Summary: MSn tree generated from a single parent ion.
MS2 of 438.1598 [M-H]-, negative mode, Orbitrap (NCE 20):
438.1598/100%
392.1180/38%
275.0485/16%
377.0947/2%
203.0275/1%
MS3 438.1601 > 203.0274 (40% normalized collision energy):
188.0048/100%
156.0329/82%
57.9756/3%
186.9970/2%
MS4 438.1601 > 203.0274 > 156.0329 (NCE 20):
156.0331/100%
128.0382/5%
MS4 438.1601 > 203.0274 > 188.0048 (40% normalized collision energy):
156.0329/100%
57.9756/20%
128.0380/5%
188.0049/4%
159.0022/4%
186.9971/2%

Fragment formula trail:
C22H24N5O3S- -(C12H17N3O2)-> C10H7N2OS- -(CH3S)-> C9H4N2O-
C22H24N5O3S- -(C12H17N3O2)-> C10H7N2OS- -(CH3)-> C9H4N2OS-
Neutral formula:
C22H25N5O3S
Common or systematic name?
ETHYL 5-METHOXY-3-{[4-(PYRIDIN-2-YL)PIPERAZINE-1-CARBOTHIOYL]AMINO}-1H-INDOLE-2-CARBOXYLATE
Structure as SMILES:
CCOC(=O)c1[nH]c2ccc(OC)cc2c1NC(=S)N1CCN(c2ccccn2)CC1
